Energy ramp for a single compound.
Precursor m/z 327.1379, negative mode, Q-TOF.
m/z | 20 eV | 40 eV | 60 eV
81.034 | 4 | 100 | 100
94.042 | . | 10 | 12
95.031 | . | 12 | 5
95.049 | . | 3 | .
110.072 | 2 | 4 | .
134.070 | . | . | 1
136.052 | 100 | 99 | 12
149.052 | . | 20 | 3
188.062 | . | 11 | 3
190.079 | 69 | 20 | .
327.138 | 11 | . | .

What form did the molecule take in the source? [M-H]-
Anyone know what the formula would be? C16H17FN6O
Proposed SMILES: Cc1n[nH]c(C)c1NC(=O)Nc1ccnn1Cc1ccc(F)cc1
